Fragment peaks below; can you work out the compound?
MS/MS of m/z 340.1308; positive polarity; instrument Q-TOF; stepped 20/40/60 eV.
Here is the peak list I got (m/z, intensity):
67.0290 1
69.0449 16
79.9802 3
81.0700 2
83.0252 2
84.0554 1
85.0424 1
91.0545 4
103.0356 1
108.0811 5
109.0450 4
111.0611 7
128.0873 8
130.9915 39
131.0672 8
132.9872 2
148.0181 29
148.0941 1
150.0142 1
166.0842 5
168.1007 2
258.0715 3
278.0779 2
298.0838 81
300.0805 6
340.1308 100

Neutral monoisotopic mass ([M+H]+): 340.1308 - 1.0073 = 339.1235 Da
A 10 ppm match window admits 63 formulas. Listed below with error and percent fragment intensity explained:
C11H14F5N7 +1.3 ppm, 92%
C13H20F3N3O2S +2.0 ppm, 97%
C9H22N7O3PS -2.1 ppm, 90%
C11H17N9O2S +2.7 ppm, 89%
C9H19FN7O4P +4.4 ppm, 95%
Equally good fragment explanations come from C13H20F3N3O2S and C9H19FN7O4P. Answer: C13H20F3N3O2S, with +2.0 ppm error and RDBE 4.
Taking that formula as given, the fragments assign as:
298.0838 C10H15F3N3O2S+, loss of propene (C3H6)
166.0842 C7H11F3N+, loss of C6H10N2O2S
131.0672 C7H9F2+, loss of C6H12FN3O2S
130.9915 C3H3N2O2S+, loss of C10H18F3N
128.0873 C7H11FN+, loss of C6H10F2N2O2S
109.0450 C7H6F+, loss of C6H15F2N3O2S
69.0449 C3H5N2+, loss of C10H16F3NO2S
The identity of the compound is CC(C)n1cc(S(=O)(=O)NC2CCCCC2C(F)(F)F)cn1, formula C13H20F3N3O2S.
